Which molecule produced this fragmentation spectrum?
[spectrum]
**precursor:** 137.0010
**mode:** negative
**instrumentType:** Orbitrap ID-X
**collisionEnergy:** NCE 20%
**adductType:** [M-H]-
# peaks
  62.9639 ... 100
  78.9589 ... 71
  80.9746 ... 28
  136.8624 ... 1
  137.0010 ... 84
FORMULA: C3H7O4P
SMILES: CC1OC1P(=O)(O)O
NAME: Fosfomycin
MAIN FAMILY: Streptomycetaceae
